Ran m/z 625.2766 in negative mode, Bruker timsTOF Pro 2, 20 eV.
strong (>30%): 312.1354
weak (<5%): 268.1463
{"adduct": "[2M-H]-", "formula": "C17H19N3O3", "fragments": "312.1354 C17H18N3O3-", "smiles": "C(C)c1nnc(C)cc1C(=O)NC(Cc1ccccc1)C(=O)O"}
